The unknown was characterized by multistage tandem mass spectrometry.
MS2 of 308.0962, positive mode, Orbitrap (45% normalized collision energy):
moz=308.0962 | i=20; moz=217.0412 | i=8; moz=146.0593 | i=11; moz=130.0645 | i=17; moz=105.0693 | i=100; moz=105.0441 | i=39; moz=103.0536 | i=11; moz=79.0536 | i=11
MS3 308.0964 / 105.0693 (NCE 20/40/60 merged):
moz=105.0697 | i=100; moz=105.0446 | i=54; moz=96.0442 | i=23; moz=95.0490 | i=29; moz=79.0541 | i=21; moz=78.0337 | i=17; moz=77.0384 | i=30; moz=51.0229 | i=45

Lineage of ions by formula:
C16H14N5S+, minus C8H5N5S gives C8H9+
{"adduct": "[M+H]+", "formula": "C16H13N5S", "smiles": "c1ccc(CCc2nn3c(-c4ccccn4)nnc3s2)cc1"}
